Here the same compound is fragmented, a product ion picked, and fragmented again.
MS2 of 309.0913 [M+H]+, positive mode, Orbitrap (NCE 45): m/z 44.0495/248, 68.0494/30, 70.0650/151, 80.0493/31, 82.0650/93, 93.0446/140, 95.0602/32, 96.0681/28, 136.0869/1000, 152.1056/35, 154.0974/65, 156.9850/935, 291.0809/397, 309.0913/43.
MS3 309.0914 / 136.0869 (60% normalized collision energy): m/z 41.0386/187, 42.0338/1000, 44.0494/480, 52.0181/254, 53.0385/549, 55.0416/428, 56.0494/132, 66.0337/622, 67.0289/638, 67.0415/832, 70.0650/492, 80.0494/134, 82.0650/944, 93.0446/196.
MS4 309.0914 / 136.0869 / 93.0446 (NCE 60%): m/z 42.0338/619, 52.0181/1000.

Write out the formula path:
C14H15ClFN4O+, minus C7H5ClFNO gives C7H10N3+, minus C2H5N gives C5H5N2+
Question: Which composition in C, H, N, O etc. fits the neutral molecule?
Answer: C14H14ClFN4O
Question: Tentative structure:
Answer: CN(C)c1ccnc(CNC(=O)c2c(F)cccc2Cl)n1
